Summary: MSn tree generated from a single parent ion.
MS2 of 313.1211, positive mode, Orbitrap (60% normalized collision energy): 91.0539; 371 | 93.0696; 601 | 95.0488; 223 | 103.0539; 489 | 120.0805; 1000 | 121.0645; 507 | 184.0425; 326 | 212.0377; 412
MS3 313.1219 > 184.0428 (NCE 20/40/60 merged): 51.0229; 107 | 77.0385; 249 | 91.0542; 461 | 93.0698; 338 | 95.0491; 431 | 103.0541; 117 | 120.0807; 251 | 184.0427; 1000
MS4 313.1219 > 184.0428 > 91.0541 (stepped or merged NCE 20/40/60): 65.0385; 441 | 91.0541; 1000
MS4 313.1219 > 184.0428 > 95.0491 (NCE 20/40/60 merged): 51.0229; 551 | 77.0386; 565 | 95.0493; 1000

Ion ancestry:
C14H21N2O4S+ -(C6H11NO2)-> C8H10NO2S+ -(C2H3NOS)-> C6H7O+
1. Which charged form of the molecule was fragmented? [M+H]+
2. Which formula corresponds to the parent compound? C14H20N2O4S
3. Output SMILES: Cc1cc(S(N)(=O)=O)cc(C(=O)NCC2CCCO2)c1C
